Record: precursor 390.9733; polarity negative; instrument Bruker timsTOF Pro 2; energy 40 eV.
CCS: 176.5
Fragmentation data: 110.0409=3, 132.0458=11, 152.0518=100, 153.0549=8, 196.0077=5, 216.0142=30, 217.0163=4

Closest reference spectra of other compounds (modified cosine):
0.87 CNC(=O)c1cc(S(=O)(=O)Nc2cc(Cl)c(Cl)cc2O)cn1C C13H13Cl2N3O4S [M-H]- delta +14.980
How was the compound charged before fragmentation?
[M-H]-
Give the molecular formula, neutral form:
C14H11Cl2FN2O4S
Formula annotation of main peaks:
216.0142 C8H7FNO3S-, 196.0077 C8H6NO3S-, 152.0518 C8H7FNO-, 132.0458 C8H6NO-
Structure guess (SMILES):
CC(=O)Nc1cc(S(=O)(=O)Nc2cc(Cl)c(Cl)cc2O)ccc1F
Identify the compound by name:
N-{5-[(4,5-dichloro-2-hydroxyphenyl)sulfamoyl]-2-fluorophenyl}acetamide
